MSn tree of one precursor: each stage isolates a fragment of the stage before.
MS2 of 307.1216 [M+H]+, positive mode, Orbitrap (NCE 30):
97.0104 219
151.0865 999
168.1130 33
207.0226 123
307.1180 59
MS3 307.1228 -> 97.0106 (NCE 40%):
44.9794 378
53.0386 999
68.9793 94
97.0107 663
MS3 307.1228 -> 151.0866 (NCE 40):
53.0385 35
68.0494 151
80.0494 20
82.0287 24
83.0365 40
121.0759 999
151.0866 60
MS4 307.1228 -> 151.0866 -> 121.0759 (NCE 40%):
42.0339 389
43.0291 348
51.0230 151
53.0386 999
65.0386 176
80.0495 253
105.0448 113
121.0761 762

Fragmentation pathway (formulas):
C14H19N4O2S+ -(C9H14N4O2)-> C5H5S+
C14H19N4O2S+ -(C6H8N2OS)-> C8H11N2O+ -(CH2O)-> C7H9N2+
Which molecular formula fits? C14H18N4O2S. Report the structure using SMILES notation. Cn1nc(CNC(=O)NCc2cccs2)c2c1CCOC2.
